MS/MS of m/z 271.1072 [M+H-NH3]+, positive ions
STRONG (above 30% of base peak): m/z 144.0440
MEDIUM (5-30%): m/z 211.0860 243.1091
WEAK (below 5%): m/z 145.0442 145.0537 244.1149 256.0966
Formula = C15H17N3O3
Fragments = 211.0860 C13H11N2O+; 144.0440 C9H6NO+
Smiles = COC1CC(C(N)=O)N(C(=O)c2cccc3cc[nH]c23)C1
Name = (2S,4S)-1-(1H-indole-7-carbonyl)-4-methoxypyrrolidine-2-carboxamide
Instrument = Bruker timsTOF Pro 2
Collision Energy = 20 eV
Ccs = 165.1
